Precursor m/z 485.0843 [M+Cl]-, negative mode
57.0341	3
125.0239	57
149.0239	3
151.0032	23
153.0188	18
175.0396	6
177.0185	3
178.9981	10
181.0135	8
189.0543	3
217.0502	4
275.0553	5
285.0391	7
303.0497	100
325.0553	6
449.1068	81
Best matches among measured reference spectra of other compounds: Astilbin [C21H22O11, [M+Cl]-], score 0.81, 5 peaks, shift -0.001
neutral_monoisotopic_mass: 450.1162
Possible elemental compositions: C18H28ClN2O5PS (+0.9 ppm), C12H22Cl2F6N6O (+2.8 ppm), C21H22O11 (-2.9 ppm); 165 CHNOPSFCl formulas within 5 ppm
Empirical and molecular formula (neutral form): C21H22O11
State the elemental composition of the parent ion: C21H22ClO11-
Assign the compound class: Flavonoids / Flavonoid glycosides
Biosynthetic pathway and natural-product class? Shikimates and Phenylpropanoids / Flavonoids / Dihydroflavonols
What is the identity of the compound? Taxifolin 7-O-rhamnoside
What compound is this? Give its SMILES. CC1OC(Oc2cc(O)c3c(c2)OC(c2ccc(O)c(O)c2)C(O)C3=O)C(O)C(O)C1O
Natural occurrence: Hypericum japonicum
MS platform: Orbitrap ID-X
Which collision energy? stepped or merged NCE 15/20/60
